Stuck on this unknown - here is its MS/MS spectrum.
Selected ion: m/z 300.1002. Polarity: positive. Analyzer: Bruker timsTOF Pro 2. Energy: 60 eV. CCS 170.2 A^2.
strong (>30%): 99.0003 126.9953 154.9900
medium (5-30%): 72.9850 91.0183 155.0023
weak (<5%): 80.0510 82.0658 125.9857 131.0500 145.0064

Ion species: [M+H]+. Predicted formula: C14H18ClNO4. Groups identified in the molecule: amide, phenol, alcohol, benzene ring, aryl chloride. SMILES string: CCOC1CC(O)(CNC(=O)c2ccc(Cl)c(O)c2)C1. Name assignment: 4-chloro-N-[(3-ethoxy-1-hydroxycyclobutyl)methyl]-3-hydroxybenzamide.
